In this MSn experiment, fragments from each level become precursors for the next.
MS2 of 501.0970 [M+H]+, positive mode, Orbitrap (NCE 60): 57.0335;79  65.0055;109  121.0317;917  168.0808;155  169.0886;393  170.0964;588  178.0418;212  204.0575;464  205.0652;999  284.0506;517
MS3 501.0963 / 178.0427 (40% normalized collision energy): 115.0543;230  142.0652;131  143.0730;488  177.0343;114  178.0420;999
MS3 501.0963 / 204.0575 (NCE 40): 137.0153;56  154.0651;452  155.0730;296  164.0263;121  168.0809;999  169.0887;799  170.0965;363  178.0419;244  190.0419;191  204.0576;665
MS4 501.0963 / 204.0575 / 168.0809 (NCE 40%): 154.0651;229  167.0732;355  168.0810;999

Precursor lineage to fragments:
C21H21ClF3N4O3S+, minus C9H10F3N3O3S gives C12H11ClN+, minus ClH gives C12H10N+
Proposed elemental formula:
C21H20ClF3N4O3S
Resolved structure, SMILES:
CS(=O)(=O)CCCn1c(Cn2c(=O)n(CC(F)(F)F)c3ccncc32)cc2cc(Cl)ccc21
Chemical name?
Rilematovir
